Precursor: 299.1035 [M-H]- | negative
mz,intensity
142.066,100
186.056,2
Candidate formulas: C16H16N2O4 (-0.8 ppm), C15H19F2O2P (+5.7 ppm), C8H17FN4O7 (+8.8 ppm); 44 CHNOPSFCl formulas within 10 ppm
Empirical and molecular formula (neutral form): C16H16N2O4
Assigned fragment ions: 142.066 C10H8N-
Functional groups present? carboxylic acid; amide; benzene ring; pyridine; morpholine
Predicted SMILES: Cc1cc(C(=O)N2CCOCC2C(=O)O)c2ccccc2n1
Instrument: Bruker timsTOF Pro 2
CE: 40 eV
CCS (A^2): 171.3
